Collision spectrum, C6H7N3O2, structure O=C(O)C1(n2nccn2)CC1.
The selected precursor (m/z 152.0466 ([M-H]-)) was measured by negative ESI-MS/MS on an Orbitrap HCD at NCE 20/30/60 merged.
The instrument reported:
[68.0249: 100; 108.0449: 6; 108.0562: 43; 152.0459: 6]
